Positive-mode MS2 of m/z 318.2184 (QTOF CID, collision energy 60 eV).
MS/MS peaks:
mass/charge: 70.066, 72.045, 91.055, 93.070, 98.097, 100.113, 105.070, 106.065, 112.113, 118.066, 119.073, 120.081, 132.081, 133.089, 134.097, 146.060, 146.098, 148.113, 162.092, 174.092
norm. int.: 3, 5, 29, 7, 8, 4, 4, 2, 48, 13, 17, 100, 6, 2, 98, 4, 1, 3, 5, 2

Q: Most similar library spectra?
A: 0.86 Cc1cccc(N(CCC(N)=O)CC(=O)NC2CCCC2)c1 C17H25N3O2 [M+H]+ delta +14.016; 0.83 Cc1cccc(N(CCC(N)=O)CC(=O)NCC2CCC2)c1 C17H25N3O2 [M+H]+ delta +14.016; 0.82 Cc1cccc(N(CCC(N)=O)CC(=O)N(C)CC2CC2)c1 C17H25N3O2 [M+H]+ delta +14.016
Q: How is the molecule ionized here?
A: [M+H]+
Q: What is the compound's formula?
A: C18H27N3O2
Q: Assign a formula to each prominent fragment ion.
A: 134.097 C9H12N+; 120.081 C8H10N+; 119.073 C8H9N+; 112.113 C7H14N+; 91.055 C7H7+
Q: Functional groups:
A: amide; aniline nitrogen; benzene ring; piperidine
Q: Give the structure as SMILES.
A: Cc1cccc(N(CCC(N)=O)CC(=O)N2CCC(C)CC2)c1
